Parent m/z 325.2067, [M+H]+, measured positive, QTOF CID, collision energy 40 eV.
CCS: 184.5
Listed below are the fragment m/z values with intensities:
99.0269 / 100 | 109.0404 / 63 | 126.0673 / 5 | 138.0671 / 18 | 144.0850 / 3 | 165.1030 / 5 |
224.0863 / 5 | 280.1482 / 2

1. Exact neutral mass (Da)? 324.1984
2. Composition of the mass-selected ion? C16H29N4OS+
3. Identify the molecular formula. C16H28N4OS
4. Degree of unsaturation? 5
5. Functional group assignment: amide, tertiary amine, thioether, pyrazole
6. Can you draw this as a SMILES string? C(NC(=O)c1cc(C)n(C(C)(C)C)n1)C1(N(C)C)CCSC1
